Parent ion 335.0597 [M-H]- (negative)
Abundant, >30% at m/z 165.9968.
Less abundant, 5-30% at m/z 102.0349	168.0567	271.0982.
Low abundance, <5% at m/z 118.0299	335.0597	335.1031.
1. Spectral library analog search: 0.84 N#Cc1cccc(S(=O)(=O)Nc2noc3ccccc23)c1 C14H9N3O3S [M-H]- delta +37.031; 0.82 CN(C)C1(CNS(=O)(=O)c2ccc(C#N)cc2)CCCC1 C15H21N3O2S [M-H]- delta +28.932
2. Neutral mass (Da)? 336.0681
3. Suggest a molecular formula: C17H12N4O2S
4. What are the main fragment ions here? 168.0567 C10H6N3-; 165.9968 C7H4NO2S-; 102.0349 C7H4N-
5. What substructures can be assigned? aniline nitrogen; nitrile; sulfonamide; benzene ring; indole
6. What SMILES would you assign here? Cc1ccc(NS(=O)(=O)c2cccc(C#N)c2)c2[nH]cc(C#N)c12
7. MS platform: Orbitrap ID-X
8. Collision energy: NCE 30%
